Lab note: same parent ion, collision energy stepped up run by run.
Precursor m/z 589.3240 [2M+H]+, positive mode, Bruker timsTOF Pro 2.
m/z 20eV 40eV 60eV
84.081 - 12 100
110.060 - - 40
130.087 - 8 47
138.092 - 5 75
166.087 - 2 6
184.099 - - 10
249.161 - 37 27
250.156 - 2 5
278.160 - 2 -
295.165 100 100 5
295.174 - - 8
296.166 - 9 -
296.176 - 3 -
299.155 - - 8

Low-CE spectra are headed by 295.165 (C15H23N2O4+); high-CE spectra are headed by 84.081 (C5H10N+).
Question: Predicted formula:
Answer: C15H22N2O4
Question: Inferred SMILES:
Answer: c1(C)noc(C)c1CC(C)C(=O)NC1(C(=O)O)CCCC1
Question: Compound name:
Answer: 1-[3-(3,5-dimethyl-1,2-oxazol-4-yl)-2-methylpropanamido]cyclopentane-1-carboxylic acid
